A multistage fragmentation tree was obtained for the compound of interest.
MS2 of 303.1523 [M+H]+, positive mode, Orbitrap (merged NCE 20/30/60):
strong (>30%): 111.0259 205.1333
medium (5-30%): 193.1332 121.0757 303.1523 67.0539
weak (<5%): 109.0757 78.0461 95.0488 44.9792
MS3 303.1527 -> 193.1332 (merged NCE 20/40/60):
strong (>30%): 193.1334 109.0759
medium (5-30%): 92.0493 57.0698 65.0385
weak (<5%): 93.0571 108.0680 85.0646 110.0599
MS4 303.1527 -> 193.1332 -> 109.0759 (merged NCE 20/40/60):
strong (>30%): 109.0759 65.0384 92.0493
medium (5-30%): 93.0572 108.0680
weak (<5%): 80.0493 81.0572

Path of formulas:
C17H23N2OS+ -(C6H6S)-> C11H17N2O+ -(C5H8O)-> C6H9N2+
Question: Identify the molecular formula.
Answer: C17H22N2OS
Question: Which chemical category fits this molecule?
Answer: Benzenoids / Benzene and substituted derivatives
Question: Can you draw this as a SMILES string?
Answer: CCCCC(=O)Nc1ccc(NCc2ccc(C)s2)cc1
